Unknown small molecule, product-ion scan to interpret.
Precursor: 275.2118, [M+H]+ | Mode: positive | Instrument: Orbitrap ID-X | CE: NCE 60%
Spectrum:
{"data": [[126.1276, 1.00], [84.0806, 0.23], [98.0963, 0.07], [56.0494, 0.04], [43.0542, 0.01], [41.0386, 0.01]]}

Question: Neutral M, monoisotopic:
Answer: 274.2045
Question: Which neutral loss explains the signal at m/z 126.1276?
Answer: C9H11NO
Question: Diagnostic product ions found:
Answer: 84.0806 = tetrahydropyridinium (piperidine type)
Question: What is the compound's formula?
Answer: C17H26N2O
Question: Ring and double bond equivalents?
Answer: 6
Question: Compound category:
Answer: Carboxylic acids and derivatives / Amino acids, peptides, and analogues
Question: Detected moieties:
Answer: amide; tertiary amine; benzene ring; piperidine
Question: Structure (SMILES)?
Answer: CCCN1CCCCC1C(=O)Nc1c(C)cccc1C
Question: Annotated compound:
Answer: Ropivacaine
